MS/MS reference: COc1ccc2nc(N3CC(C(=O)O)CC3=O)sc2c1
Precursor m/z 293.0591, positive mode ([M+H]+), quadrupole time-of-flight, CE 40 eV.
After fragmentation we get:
85.028 ... 4 C4H5O2+, 150.025 ... 3 C7H6N2S+, 151.009 ... 4 C7H5NOS+, 165.022 ... 13, 166.028 ... 28, 178.020 ... 15 C8H6N2OS+, 180.036 ... 4 C8H8N2OS+, 181.044 ... 27 C8H9N2OS+, 193.044 ... 100 C9H9N2OS+, 195.041 ... 6, 204.035 ... 4, 207.022 ... 4 C9H7N2O2S+, 219.059 ... 12 C11H11N2OS+, 247.053 ... 7 C12H11N2O2S+, 275.048 ... 3 C13H11N2O3S+, 293.061 ... 5 C13H13N2O4S+
CCS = 161.9
